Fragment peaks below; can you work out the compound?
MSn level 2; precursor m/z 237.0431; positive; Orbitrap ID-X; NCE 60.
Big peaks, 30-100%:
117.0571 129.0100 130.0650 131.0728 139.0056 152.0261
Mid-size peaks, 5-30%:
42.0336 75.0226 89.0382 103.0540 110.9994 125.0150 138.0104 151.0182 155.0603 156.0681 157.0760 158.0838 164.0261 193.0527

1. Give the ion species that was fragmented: [M+H]+
2. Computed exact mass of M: 236.0353
3. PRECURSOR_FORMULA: C11H10ClN2O2+
4. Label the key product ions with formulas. 158.0838 C10H10N2+; 157.0760 C10H9N2+; 156.0681 C10H8N2+; 155.0603 C10H7N2+; 125.0150 C7H6Cl+
5. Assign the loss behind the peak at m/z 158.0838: CClO2
6. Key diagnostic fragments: 125.0150 = chlorobenzyl
7. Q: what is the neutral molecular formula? C11H9ClN2O2
8. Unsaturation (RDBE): 8
9. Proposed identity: 1-(3-chlorophenyl)-5-methyl-1H-pyrazole-4-carboxylic acid
10. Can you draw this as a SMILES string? Cc1c(C(=O)O)cnn1-c1cccc(Cl)c1
